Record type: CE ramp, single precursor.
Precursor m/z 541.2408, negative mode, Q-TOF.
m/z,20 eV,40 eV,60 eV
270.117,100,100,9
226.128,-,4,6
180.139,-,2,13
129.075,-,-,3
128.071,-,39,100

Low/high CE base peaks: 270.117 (C13H20NO3S-) / 128.071 (C6H10NO2-).
adduct: [2M-H]-
formula: C13H21NO3S
smiles: O=C(CC1CCSCC1)N1CCCCC1C(=O)O
